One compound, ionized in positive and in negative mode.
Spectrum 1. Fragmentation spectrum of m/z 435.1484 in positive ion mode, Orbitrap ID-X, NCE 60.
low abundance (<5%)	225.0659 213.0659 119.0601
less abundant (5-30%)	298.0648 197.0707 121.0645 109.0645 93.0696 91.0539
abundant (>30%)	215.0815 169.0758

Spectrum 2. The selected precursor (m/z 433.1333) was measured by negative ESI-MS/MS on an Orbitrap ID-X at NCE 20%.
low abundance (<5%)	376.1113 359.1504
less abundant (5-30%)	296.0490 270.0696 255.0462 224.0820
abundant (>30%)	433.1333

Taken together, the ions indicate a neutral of 434.1411 from 435.1484 as [M+H]+, 434.1406 from 433.1333 as [M-H]-.
Q: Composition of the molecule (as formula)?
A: C23H22N4O3S
Q: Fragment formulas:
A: from the [M+H]+ precursor, 121.0645 C8H9O+, 109.0645 C7H9O+, 93.0696 C7H9+, 91.0539 C7H7+
Q: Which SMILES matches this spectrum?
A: COc1ccccc1CNC(=O)CSc1nc2c(-c3ccccc3)c[nH]c2c(=O)n1C
